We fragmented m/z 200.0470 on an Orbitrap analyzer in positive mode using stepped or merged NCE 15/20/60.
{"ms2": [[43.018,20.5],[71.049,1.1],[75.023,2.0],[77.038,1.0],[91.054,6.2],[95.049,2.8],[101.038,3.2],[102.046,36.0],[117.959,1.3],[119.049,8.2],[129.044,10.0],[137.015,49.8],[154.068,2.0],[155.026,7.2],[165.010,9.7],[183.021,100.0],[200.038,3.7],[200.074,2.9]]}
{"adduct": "[M+H]+", "neutral_mass": "199.0400", "formula": "C9H10ClNO2", "rdbe": "5", "smiles": "CC(N)(C(=O)O)c1ccc(Cl)cc1", "name": "2-amino-2-(4-chlorophenyl)propanoic Acid"}
